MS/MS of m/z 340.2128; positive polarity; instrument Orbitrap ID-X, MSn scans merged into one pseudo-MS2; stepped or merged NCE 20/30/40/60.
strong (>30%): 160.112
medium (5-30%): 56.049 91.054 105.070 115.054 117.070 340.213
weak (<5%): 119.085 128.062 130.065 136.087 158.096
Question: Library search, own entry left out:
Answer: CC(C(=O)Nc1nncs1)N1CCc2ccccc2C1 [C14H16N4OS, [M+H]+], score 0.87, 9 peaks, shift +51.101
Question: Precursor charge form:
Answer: [M+H]+
Question: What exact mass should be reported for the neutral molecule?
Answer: 339.2059
Question: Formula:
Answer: C19H25N5O
Question: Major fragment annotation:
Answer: 160.112 C11H14N+; 136.087 C7H10N3+; 130.065 C9H8N+; 117.070 C9H9+; 115.054 C9H7+; 105.070 C8H9+; 91.054 C7H7+; 56.049 C3H6N+
Question: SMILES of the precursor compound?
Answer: Cc1nc2n(n1)CCCC2NC(=O)C(C)N1CCc2ccccc2C1
